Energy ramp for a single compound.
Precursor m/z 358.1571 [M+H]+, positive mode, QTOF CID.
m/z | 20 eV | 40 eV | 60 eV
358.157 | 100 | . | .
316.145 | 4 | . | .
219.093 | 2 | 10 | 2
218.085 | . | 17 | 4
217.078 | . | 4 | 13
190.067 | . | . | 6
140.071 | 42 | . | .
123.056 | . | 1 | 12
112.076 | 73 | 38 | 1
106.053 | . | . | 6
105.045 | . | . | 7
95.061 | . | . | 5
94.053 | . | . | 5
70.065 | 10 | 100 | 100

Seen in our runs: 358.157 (C19H21FN3O3+) tops the low-energy scan, 70.065 (C4H8N+) tops the high-energy scan.
Formula: C19H20FN3O3
Name: 1-acetyl-N-{[2-(4-fluorophenoxy)pyridin-4-yl]methyl}pyrrolidine-2-carboxamide
Smiles: CC(=O)N1CCCC1C(=O)NCc1ccnc(Oc2ccc(F)cc2)c1
